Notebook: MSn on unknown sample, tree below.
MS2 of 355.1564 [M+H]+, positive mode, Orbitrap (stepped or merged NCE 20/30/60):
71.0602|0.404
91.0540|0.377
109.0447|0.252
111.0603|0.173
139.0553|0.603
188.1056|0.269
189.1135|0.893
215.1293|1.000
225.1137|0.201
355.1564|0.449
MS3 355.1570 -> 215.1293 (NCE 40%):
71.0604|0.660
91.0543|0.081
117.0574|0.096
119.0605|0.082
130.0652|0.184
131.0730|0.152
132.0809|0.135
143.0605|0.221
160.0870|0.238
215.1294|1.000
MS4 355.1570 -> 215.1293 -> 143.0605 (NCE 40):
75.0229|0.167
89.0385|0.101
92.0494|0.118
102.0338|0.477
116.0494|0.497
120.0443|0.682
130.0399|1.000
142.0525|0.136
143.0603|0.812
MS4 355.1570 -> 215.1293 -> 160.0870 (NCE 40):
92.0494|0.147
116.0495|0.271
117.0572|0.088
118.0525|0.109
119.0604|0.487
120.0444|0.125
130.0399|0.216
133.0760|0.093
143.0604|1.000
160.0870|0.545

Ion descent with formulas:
C19H20FN4O2+ -(C7H5FO2)-> C12H15N4+ -(C3H8N2)-> C9H7N2+
C19H20FN4O2+ -(C7H5FO2)-> C12H15N4+ -(C3H5N)-> C9H10N3+
1. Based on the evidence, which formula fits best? C19H19FN4O2
2. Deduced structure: CCc1nc(-c2ccccc2NC(=O)C(C)Oc2ccccc2F)n[nH]1
